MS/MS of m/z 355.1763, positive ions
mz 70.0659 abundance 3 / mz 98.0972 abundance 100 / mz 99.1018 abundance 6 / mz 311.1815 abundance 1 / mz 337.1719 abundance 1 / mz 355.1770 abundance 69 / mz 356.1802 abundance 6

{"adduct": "[M+H]+", "formula": "C19H22N4O3", "fragments": "98.0972 C6H12N+; 70.0659 C4H8N+", "smiles": "CN1CCC(Nc2ccccc2NC(=O)c2ccc(C(=O)O)nc2)CC1", "instrument": "Bruker timsTOF Pro 2", "collision_energy": "20 eV", "ccs": "187.8"}
